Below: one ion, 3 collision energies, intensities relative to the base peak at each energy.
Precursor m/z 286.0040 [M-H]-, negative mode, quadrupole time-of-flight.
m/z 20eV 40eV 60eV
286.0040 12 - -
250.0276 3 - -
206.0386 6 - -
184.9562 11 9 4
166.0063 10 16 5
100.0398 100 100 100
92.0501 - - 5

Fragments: 184.9562 C8H3Cl2O-, 166.0063 C8H5ClNO-, 100.0398 C4H6NO2-
Formula: C12H11Cl2NO3
Name: 1-[2-(2,6-dichlorophenyl)acetamido]cyclopropane-1-carboxylic acid
Smiles: O=C(Cc1c(Cl)cccc1Cl)NC1(C(=O)O)CC1
